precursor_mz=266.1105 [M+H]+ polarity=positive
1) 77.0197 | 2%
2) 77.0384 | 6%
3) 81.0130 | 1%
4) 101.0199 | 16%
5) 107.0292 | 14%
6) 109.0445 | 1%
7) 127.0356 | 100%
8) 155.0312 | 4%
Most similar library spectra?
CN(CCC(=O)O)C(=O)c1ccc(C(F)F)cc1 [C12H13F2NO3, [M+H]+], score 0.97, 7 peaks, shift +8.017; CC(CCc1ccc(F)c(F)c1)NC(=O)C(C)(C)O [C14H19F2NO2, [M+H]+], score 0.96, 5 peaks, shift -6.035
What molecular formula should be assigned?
C13H13F2N3O
Can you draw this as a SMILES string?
CN(C(=O)c1cccc(C(F)F)c1)c1cnn(C)c1
Compound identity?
3-(difluoromethyl)-N-methyl-N-(1-methyl-1H-pyrazol-4-yl)benzamide
Which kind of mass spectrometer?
Bruker timsTOF Pro 2
Collision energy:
60 eV
Collision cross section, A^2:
164.2
